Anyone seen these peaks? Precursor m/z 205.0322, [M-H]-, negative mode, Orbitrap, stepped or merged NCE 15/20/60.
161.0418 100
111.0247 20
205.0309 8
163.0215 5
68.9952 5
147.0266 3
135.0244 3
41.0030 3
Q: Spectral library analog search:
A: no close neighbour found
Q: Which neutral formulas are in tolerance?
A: C6H11ClN4S (+0.9 ppm), C8H8F2O4 (+2.0 ppm), C6H10F4OS (+3.0 ppm), C11H10O2S (-3.3 ppm); 6 CHNOPSFCl formulas within 5 ppm
Q: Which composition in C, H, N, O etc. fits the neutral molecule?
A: C11H10O2S
Q: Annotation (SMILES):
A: c1sc2ccc(C)cc2c1CC(=O)O
